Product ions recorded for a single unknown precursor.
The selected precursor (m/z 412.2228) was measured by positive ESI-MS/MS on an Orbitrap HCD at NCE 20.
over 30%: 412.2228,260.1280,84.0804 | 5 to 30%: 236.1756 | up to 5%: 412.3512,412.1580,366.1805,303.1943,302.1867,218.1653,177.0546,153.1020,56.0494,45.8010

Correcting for [M+H]+, the parent compound comes out at 412.2228 - 1.0073 = 411.2155 Da.
For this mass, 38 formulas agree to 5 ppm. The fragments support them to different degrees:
C23H29N3O4 -0.7 ppm, 98%
C18H30ClN7O2 +1.4 ppm, 98%
C17H30N7O3P +1.8 ppm, 98%
Parsimony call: C23H29N3O4 (-0.7 ppm, RDBE 11) beats C18H30ClN7O2, which covers the fragments equally but needs more heteroatom kinds.
Going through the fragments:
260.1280 C15H18NO3+, loss of C8H12N2O
236.1756 C13H22N3O+, loss of C10H8O3
84.0804 C5H10N+, loss of C18H20N2O4
Here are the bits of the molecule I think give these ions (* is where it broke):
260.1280 *CC1CCN(C(=O)CC2COc3ccccc3O2)C1
236.1756 *N1CCC(COc2ccc(C(C)(C)C)nn2)C1
84.0804 *CC1CCN(*)C1
Verdict: CC(C)(C)c1ccc(OCC2CCN(C(=O)CC3COc4ccccc4O3)C2)nn1 (formula C23H29N3O4).
